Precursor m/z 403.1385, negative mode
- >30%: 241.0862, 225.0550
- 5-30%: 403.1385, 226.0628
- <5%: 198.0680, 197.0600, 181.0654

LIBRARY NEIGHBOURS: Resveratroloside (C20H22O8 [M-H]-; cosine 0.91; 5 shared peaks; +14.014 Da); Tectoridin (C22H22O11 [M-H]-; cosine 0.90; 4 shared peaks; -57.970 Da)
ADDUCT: [M-H]-
CANDIDATE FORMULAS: C15H22F6N4S (-2.9 ppm), C21H24O8 (-3.3 ppm), C15H28ClF2N2O4P (+3.6 ppm), C16H21N8O3P (-4.1 ppm), C14H24ClF3N4O4 (+4.8 ppm); 76 CHNOPSFCl formulas within 5 ppm
FORMULA: C21H24O8
CLASS: Stilbenes / Stilbene glycosides
NP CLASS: Shikimates and Phenylpropanoids > Stilbenoids > Monomeric stilbenes
NAME: Pinostilbenoside
SMILES: COc1cc(O)cc(C=Cc2ccc(OC3OC(CO)C(O)C(O)C3O)cc2)c1
REPORTED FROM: Pinus sibirica, Pinus sylvestris
INSTRUMENT: Orbitrap ID-X
COLLISION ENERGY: merged NCE 15/20/60
